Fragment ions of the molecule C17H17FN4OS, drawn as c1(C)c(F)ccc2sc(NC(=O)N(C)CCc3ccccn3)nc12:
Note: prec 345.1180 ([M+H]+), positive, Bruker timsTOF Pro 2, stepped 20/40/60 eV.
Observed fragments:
strong (>30%): 209.019 137.108 94.065
medium (5-30%): 182.008 106.065 154.013 163.087 211.016
weak (<5%): 181.024
Ion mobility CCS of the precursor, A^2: 180.0
